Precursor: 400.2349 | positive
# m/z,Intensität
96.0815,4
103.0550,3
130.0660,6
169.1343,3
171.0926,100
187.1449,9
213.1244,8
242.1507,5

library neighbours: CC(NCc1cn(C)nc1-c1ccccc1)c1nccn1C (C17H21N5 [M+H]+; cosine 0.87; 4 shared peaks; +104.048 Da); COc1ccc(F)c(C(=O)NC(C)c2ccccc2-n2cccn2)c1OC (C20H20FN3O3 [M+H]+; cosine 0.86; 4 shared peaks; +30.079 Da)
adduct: [M+H]+
formula: C21H29N5O3
fragments: 213.1244 C10H17N2O3+, 187.1449 C9H19N2O2+, 171.0926 C11H11N2+
smiles: N(C)(C)C(=O)CC1(O)CCCN(C(=O)NCc2cn(-c3ccccc3)nc2C)C1
instrument: Bruker timsTOF Pro 2
collision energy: stepped 20/40/60 eV
ccs: 190.8
